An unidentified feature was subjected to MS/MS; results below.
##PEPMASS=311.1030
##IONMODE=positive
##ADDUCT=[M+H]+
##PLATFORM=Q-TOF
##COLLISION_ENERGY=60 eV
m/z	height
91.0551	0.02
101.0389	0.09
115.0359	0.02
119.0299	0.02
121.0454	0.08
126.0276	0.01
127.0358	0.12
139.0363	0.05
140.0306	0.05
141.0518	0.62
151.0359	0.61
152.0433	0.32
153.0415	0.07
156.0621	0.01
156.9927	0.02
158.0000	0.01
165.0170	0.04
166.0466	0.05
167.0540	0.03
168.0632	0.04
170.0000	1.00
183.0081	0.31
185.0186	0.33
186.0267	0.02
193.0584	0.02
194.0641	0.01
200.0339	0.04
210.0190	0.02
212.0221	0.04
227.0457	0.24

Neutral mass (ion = [M+H]+): 311.1030 - 1.0073 = 310.0957 Da.
Formula: C15H16F2N2OS, +1.9 ppm, RDBE 8 (one of 59 candidates at 10 ppm).
Fragment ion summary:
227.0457 C10H9F2N2S+, loss of C5H8O
212.0221 C9H6F2N2S+, loss of C6H11O
Bond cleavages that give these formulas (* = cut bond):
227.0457 *Nc1nc(-c2ccc(F)c(F)c2)c(C)s1
212.0221 *Nc1nc(-c2ccc(F)c(F)c2)c(*)s1
Final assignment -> N-[4-(3,4-difluorophenyl)-5-methyl-1,3-thiazol-2-yl]-2-methylbutanamide, C15H16F2N2OS, CCC(C)C(=O)Nc1nc(-c2ccc(F)c(F)c2)c(C)s1
